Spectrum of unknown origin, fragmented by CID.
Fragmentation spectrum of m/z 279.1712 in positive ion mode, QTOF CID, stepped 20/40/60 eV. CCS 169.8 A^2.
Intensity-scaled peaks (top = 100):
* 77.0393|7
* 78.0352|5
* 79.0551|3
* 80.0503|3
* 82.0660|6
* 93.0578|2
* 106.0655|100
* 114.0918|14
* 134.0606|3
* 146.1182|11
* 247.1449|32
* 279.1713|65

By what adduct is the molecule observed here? [M+H]+
Molecular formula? C15H22N2O3
What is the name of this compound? 1-[(2S,4S)-4-methoxy-2-(methoxymethyl)pyrrolidin-1-yl]-3-(pyridin-4-yl)propan-1-one
What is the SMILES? COCC1CC(OC)CN1C(=O)CCc1ccncc1
